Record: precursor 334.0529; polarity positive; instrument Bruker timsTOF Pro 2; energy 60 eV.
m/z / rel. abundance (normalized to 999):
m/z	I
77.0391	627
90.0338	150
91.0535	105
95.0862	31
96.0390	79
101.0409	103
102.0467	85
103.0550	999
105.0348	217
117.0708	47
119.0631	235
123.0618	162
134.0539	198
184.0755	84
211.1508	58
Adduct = [M+H]+
Neutral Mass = 333.0447
Candidate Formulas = C14H11F4NO2S (+2.9 ppm), C10H10F2N5O4P (+5.3 ppm), C19H8FNO4 (+5.7 ppm), C9H9F6N5S (-8.0 ppm), C22H7NO3 (+9.1 ppm); 89 CHNOPSFCl formulas within 10 ppm
Formula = C14H11F4NO2S
Diagnostic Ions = 91.0535 = benzyl/tropylium; 77.0391 = phenyl
Groups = sulfonamide; benzene ring; aryl fluoride
Smiles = O=S(=O)(NCCc1ccccc1F)c1ccc(F)c(F)c1F
